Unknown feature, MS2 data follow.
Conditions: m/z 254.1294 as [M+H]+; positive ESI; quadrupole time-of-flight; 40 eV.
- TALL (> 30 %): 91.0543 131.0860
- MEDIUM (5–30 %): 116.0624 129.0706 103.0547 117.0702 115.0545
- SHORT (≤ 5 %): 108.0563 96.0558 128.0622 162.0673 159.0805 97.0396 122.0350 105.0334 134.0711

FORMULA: C15H15N3O
SMILES: O=C(Nc1cnccn1)C1(Cc2ccccc2)CC1
